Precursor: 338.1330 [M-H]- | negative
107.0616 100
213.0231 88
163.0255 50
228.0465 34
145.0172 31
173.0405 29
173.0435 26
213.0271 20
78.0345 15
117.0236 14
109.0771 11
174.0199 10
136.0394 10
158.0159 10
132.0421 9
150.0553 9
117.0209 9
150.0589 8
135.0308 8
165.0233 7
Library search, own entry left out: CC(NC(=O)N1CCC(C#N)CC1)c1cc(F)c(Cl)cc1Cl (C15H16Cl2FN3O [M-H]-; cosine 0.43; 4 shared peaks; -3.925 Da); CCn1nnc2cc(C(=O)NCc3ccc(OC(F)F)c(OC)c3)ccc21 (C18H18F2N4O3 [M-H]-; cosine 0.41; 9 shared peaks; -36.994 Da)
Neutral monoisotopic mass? 339.1394
Which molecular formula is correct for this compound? C16H19F2N3O3
Major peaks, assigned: 173.0435 C8H7F2O2-, 107.0616 C6H7N2-, 78.0345 C5H4N-
Compound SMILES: COc1cc(CNC(=O)N2CCC(C#N)CC2)ccc1OC(F)F
Instrument: Bruker timsTOF Pro 2
Which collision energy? 40 eV
Collision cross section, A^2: 181.2
